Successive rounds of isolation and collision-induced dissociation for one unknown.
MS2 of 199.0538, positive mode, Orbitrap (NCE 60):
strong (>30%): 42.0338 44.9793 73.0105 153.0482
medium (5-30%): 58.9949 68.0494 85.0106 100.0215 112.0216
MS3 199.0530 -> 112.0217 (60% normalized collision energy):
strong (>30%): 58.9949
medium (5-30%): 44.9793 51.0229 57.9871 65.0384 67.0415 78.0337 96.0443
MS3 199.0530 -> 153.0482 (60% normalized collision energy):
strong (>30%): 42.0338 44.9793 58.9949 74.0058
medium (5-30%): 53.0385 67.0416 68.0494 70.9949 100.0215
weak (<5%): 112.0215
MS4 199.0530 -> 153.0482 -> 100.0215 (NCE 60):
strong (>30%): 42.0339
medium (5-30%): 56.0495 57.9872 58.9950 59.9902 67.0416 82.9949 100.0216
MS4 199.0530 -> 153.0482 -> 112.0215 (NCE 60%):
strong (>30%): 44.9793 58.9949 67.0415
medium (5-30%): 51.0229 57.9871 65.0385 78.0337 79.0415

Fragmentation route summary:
C8H11N2O2S+ -(CH2O2)-> C7H9N2S+ -(C3H3N)-> C4H6NS+
C8H11N2O2S+ -(CH2O2)-> C7H9N2S+ -(C2H3N)-> C5H6NS+
In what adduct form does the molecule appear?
[M+H]+
Neutral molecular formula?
C8H10N2O2S
Q: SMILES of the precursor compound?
Cc1nsc(NC2CC2)c1C(=O)O
